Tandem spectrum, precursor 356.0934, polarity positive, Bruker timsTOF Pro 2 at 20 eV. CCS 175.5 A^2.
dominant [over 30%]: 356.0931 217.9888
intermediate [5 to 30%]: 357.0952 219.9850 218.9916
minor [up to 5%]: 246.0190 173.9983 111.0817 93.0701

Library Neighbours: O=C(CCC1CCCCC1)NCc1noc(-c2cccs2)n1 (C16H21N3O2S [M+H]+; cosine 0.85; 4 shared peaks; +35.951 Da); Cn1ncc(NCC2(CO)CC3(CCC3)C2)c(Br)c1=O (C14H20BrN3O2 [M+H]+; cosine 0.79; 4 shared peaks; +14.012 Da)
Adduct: [M+Na]+
Neutral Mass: 333.1035
Candidate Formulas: C9H21ClFN5O3S (+1.2 ppm), C14H20FNO5S (-1.3 ppm), C17H19NO4S (+2.1 ppm), C14H17F2NO6 (+5.4 ppm), C11H24ClNO6S (+8.7 ppm); 68 CHNOPSFCl formulas within 10 ppm
Formula: C17H19NO4S
Smiles: CCOC1CC(OC(=O)c2csc(-c3ccco3)n2)C12CCC2
